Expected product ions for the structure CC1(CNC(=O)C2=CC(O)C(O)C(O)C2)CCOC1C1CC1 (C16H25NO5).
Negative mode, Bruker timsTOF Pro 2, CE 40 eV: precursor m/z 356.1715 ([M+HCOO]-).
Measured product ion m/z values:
81.034/4[C5H5O-]  85.030/2[C4H5O2-]  93.035/6[C6H5O-]  111.045/29[C6H7O2-]  136.039/4[C7H6NO2-]  208.132/2[C12H18NO2-]  236.129/48[C13H18NO3-]  238.146/3[C13H20NO3-]  250.145/3[C14H20NO3-]  264.160/6[C15H22NO3-]  274.145/100[C16H20NO3-]  292.157/2[C16H22NO4-]
